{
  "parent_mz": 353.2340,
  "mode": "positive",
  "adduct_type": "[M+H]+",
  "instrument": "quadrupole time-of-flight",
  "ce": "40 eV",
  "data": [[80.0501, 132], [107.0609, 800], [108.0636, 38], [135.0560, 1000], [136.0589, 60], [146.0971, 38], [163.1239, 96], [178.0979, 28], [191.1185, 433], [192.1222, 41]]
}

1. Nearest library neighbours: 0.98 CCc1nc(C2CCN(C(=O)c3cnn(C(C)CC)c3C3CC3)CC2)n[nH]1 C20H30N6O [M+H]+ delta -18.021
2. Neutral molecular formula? C21H28N4O
3. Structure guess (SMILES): CCC(C)n1ncc(C(=O)N2CCN(C)c3ccccc3C2)c1C1CC1
